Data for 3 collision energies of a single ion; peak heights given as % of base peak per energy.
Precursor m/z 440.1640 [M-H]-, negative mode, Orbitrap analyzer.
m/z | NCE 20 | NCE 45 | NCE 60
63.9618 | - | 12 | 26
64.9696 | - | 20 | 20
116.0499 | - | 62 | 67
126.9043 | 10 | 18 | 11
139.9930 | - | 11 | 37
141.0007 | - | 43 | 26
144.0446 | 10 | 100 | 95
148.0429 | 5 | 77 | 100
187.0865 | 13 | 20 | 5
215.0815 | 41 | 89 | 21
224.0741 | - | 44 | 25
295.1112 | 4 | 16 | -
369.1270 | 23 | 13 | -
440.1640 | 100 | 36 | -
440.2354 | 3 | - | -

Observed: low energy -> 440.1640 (C23H26N3O4S-) base peak; high energy -> 148.0429 (C5H10NO2S-) base peak.
{"fragments": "369.1270 C20H21N2O3S-, 295.1112 C14H19N2O3S-, 224.0741 C11H14NO2S-, 215.0815 C12H11N2O2-, 187.0865 C11H11N2O-, 148.0429 C5H10NO2S-, 141.0007 C6H5O2S-, 116.0499 C8H6N-", "formula": "C23H27N3O4S", "smiles": "CCNC(=O)C1Cc2ccccc2N1C(=O)c1ccc(S(=O)(=O)N2CCCCC2)cc1"}
